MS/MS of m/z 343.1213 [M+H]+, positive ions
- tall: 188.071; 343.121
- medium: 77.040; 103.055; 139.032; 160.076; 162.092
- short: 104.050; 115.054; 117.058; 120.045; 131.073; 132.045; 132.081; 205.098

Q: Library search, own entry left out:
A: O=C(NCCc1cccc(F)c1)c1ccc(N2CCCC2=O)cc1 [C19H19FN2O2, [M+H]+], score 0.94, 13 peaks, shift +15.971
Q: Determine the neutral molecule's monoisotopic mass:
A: 342.1135
Q: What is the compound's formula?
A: C19H19ClN2O2
Q: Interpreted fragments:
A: 188.071 C11H10NO2+; 162.092 C10H12NO+; 160.076 C10H10NO+; 139.032 C8H8Cl+; 103.055 C8H7+
Q: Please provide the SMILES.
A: O=C(NCCc1cccc(Cl)c1)c1ccc(N2CCCC2=O)cc1
Q: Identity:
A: N-[2-(3-chlorophenyl)ethyl]-4-(2-oxopyrrolidin-1-yl)benzamide
Q: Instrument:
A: Bruker timsTOF Pro 2
Q: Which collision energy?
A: stepped 20/40/60 eV
Q: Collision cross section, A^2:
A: 185.4
